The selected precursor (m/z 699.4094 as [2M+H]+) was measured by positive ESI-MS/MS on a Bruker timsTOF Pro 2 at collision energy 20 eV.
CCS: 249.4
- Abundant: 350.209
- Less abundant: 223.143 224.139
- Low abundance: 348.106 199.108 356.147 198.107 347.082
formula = C18H27N3O4
fragments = 350.209 C18H28N3O4+; 224.139 C11H18N3O2+; 223.143 C12H19N2O2+; 199.108 C9H15N2O3+
rdbe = 7
smiles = C(=O)(NCC1CCCO1)NC(C)C(=O)NCCc1ccc(OC)cc1
